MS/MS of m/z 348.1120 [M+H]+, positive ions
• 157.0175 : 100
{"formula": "C17H18ClN3O3", "fragments": "157.0175 C6H6ClN2O+", "rdbe": "10", "groups": "carboxylic acid, amide, benzene ring, pyrrolidine, pyrazole, aryl chloride", "smiles": "Cc1c(Cl)c(C(=O)N2CC(C(=O)O)C(c3ccccc3)C2)nn1C", "instrument": "Bruker timsTOF Pro 2", "collision_energy": "40 eV", "ccs": "267.1"}
